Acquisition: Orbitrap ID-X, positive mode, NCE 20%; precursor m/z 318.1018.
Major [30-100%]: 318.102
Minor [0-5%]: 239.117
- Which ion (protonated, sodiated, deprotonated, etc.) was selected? [M+H]+
- Exact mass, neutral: 317.0946
- Candidate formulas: C14H15N5O2S (-0.4 ppm), C12H17FN3O4P (+1.4 ppm), C22H11N3 (-2.4 ppm), C7H18ClFN7O2P (+4.1 ppm), C12H22Cl2FNO3 (-4.9 ppm); 28 CHNOPSFCl formulas within 5 ppm
- Anyone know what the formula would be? C14H15N5O2S
- Ion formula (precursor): C14H16N5O2S+
- Which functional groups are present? sulfone, aniline nitrogen, benzene ring, imidazole, pyrimidine
- Structure, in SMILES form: CCn1cnc2c(Nc3ccc(S(C)(=O)=O)cc3)ncnc21
